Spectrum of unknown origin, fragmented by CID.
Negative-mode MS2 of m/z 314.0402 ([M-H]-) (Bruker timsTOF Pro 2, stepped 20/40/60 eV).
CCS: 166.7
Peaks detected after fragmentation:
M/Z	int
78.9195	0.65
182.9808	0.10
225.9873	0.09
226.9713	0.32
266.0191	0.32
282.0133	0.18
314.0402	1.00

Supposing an [M-H]- ion, M works out to 314.0402 + 1.0073 = 315.0475 Da.
Elemental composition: C13H18BrNO3, +1.5 ppm, RDBE 5.
Fragment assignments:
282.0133 C12H13BrNO2-, loss of CH4O
266.0191 C12H13BrNO-, loss of CH4O2
225.9873 C9H9BrNO-, loss of C4H8O2
182.9808 C8H8Br-, loss of C5H9NO3
78.9195 Br-, loss of C13H17NO3; bromide
Assign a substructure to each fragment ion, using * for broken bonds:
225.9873 *NC(=O)c1cc(C)c(Br)cc1C
182.9808 *c1cc(C)c(Br)cc1C
The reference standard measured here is 4-bromo-N-(1,3-dihydroxy-2-methylpropan-2-yl)-2,5-dimethylbenzamide, C13H18BrNO3, Cc1cc(C(=O)NC(C)(CO)CO)c(C)cc1Br.
